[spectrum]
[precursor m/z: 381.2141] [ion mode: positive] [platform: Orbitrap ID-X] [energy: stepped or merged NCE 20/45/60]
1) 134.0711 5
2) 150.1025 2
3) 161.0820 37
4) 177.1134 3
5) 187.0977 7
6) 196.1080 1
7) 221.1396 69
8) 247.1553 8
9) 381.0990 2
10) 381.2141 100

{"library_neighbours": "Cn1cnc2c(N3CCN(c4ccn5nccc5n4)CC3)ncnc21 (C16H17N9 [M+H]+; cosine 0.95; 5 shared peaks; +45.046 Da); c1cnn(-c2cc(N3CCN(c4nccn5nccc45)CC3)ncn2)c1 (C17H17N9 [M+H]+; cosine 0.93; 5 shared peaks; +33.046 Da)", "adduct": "[M+H]+", "candidate_formulas": "C19H24N8O (-1.3 ppm), C16H30F2N4O2S (+2.8 ppm), C13H29ClN8O3 (+4.5 ppm), C18H37ClN2S2 (-4.9 ppm); 25 CHNOPSFCl formulas within 5 ppm", "formula": "C19H24N8O", "precursor_ion": "C19H25N8O+", "rdbe": "12", "groups": "piperazine; morpholine; pyrazole; pyrimidine", "smiles": "Cc1cc(N2CCOCC2)nc(N2CCN(c3ccn4nccc4n3)CC2)n1"}
